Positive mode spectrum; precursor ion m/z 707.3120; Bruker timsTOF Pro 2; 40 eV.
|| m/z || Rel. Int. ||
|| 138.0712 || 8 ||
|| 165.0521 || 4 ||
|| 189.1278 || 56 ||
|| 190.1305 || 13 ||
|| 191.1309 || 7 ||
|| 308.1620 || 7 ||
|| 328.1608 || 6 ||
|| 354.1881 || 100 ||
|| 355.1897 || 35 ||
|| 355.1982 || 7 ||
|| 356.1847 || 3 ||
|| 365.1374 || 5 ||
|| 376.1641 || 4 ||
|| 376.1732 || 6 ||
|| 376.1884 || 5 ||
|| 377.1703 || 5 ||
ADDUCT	[2M+Na]+
NEUTRAL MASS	342.1604
FORMULA	C17H19FN6O
SMILES	Cc1cc(-c2nnn(Cc3noc(C4CCCCC4)n3)n2)ccc1F
